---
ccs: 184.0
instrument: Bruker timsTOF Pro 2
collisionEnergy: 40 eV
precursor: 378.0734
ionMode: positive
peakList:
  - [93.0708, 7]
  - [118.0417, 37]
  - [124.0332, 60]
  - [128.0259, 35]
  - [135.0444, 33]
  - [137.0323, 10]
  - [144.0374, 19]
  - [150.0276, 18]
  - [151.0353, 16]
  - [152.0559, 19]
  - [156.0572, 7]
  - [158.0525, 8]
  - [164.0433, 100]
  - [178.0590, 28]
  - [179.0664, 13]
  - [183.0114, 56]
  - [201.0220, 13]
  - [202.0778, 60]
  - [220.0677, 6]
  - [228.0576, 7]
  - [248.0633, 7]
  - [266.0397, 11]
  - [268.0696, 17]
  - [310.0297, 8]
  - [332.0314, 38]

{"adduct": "[M+H]+", "formula": "C14H14F3N3O4S", "fragments": "332.0314 C12H9F3N3O3S+, 183.0114 C8H7O3S+, 178.0590 C6H7F3N3+, 164.0433 C5H5F3N3+, 135.0444 C8H7O2+", "smiles": "CCn1ncc(NS(=O)(=O)c2ccc(C(=O)O)c(C)c2)c1C(F)(F)F"}
